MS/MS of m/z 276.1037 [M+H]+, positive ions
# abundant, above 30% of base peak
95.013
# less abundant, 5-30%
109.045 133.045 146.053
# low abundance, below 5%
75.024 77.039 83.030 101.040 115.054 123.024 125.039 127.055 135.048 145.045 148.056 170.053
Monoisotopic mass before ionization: 275.0958
Give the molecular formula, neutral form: C15H14FNO3
Fragment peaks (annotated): 148.056 C9H7FN+, 146.053 C10H7F+, 133.045 C9H6F+, 115.054 C9H7+, 109.045 C7H6F+, 95.013 C5H3O2+
Translate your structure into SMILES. O=C(c1ccco1)N1CCOC(c2ccc(F)cc2)C1
MS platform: Bruker timsTOF Pro 2
CE: 60 eV
CCS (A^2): 161.3
